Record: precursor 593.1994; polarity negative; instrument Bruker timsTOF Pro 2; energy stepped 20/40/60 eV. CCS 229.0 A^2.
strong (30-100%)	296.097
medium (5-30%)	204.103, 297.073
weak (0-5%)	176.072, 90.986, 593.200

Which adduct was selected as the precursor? [2M-H]-. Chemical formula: C14H19NO4S. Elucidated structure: c1(C)ccc(C(=O)N2CCS(=O)(=O)C(C)(C)C2)cc1O.
